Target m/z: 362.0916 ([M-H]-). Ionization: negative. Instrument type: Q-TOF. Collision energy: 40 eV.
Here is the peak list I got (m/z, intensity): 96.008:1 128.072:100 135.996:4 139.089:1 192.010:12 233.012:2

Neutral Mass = 363.0986
Formula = C17H18ClN3O4
Groups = carboxylic acid; amide; benzene ring; piperidine; aryl chloride
Smiles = O=C(O)C1CCCN(C(=O)CCc2nc(-c3ccc(Cl)cc3)no2)C1
Name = 1-{3-[3-(4-chlorophenyl)-1,2,4-oxadiazol-5-yl]propanoyl}piperidine-3-carboxylic acid
